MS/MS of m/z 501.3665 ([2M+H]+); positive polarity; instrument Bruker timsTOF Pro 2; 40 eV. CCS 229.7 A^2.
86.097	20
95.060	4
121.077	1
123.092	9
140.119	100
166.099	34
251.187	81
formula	C13H22N4O
smiles	Cc1[nH]ncc1CCCNC(=O)NC1CCCC1
name	1-cyclopentyl-3-[3-(5-methyl-1H-pyrazol-4-yl)propyl]urea
